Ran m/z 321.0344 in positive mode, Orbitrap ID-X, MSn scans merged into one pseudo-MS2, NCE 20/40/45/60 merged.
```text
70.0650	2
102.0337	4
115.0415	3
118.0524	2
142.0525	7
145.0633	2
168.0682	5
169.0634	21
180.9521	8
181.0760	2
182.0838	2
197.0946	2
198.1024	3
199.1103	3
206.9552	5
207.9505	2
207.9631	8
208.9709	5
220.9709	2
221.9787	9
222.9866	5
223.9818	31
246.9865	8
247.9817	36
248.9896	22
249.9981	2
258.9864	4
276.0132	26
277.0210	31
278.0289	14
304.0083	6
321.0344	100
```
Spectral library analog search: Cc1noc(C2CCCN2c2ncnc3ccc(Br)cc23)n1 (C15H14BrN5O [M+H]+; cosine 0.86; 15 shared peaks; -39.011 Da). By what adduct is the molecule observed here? [M+H]+. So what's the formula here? C13H13BrN4O. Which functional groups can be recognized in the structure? amide; benzene ring; pyrrolidine; pyrimidine; aryl bromide. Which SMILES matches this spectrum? NC(=O)C1CCCN1c1ncnc2ccc(Br)cc12.
